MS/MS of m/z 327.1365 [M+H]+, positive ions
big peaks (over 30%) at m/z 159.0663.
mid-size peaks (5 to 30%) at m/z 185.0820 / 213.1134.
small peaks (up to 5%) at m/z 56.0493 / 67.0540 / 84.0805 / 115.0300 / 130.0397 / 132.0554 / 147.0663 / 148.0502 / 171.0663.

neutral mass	326.1291
formula	C16H15FN6O
precursor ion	C16H16FN6O+
name	5-fluoro-2-[(1-{pyrido[2,3-d]pyrimidin-4-yl}piperidin-4-yl)oxy]pyrimidine
smiles	Fc1cnc(OC2CCN(c3ncnc4ncccc34)CC2)nc1
instrument	Orbitrap ID-X
collision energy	NCE 60%
